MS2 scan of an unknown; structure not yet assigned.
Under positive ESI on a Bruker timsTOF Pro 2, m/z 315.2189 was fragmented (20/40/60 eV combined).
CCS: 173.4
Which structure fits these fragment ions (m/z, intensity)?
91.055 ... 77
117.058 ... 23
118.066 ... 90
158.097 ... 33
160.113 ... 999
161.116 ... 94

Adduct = [M+H]+
Neutral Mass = 314.2107
Precursor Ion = C18H27N4O+
Fragments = 160.113 C11H14N+; 158.097 C11H12N+; 118.066 C8H8N+; 91.055 C7H7+
Diagnostic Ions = 91.055 = benzyl/tropylium
Formula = C18H26N4O
Rdbe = 8
Groups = tertiary amine; aniline nitrogen; benzene ring; pyrrolidine
Smiles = C(c1ccccc1N1CCCC1)N(C)C(C)c1nnc(CC)o1
